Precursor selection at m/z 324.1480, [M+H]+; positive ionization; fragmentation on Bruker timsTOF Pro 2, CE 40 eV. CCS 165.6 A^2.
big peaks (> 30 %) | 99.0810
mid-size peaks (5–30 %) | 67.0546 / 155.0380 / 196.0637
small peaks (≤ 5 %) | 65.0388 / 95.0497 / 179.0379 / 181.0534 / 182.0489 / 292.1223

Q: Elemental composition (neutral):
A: C16H22ClN3O2
Q: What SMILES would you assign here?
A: COCC1(C(=O)N2CCN(c3ncccc3Cl)CC2)CCC1
